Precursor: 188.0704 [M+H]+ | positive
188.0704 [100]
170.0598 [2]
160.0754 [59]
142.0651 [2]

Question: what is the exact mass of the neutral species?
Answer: 187.0633
Question: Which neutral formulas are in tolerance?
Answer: C11H9NO2 (-1.1 ppm), C6H10ClN5 (+3.5 ppm)
Question: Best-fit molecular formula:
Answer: C11H9NO2
Question: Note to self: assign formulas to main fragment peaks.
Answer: 160.0754 C10H10NO+
Question: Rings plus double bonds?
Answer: 8
Question: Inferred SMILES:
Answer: c1(C(=O)O)ccc2cc(C)ccc2n1
Question: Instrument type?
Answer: Orbitrap ID-X
Question: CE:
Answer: NCE 15
